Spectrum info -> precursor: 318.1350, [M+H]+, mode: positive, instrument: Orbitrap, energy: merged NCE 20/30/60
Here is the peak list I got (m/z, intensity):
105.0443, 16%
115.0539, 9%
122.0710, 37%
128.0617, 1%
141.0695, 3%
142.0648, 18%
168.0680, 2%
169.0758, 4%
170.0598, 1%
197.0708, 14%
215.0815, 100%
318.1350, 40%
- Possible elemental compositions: C18H15N5O (+0.2 ppm), C11H25Cl2N3O3 (+1.3 ppm), C9H24ClN5O3S (-3.5 ppm); 21 CHNOPSFCl formulas within 5 ppm
- Which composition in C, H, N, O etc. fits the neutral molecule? C18H15N5O
- Major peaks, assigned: 197.0708 C12H9N2O+, 122.0710 C6H8N3+, 105.0443 C6H5N2+
- What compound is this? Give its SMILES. c12c(n[nH]c1C(=O)NN=Cc1cccnc1)-c1ccccc1CC2
